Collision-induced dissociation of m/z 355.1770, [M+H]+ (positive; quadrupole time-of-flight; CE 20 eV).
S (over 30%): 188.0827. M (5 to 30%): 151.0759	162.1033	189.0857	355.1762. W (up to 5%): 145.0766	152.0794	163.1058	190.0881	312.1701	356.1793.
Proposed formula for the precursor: C19H23N4O3+
Major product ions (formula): 188.0827 C10H10N3O+, 162.1033 C9H12N3+, 151.0759 C9H11O2+
To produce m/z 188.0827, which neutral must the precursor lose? C9H13NO2
Elemental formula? C19H22N4O3
Proposed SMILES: COc1ccc(CNC(=O)NCCc2cn3ccccc3n2)cc1OC
